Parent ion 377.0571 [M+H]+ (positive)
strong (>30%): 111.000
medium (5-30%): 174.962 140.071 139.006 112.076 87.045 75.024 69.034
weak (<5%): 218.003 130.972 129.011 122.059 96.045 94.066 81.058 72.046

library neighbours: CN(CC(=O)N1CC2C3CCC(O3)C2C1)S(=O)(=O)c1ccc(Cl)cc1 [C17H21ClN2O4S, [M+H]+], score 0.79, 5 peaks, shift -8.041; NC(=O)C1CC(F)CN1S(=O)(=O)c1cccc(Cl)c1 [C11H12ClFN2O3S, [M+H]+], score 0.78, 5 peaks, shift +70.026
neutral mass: 376.0496
formula: C14H17ClN2O6S
precursor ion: C14H18ClN2O6S+
fragments: 174.962 C6H4ClO2S+, 111.000 C6H4Cl+, 69.034 C4H5O+
smiles: C1(C(=O)NCCNS(=O)(=O)c2cccc(Cl)c2)CCC(C(=O)O)O1
instrument: Bruker timsTOF Pro 2
collision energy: 60 eV
ccs: 185.2
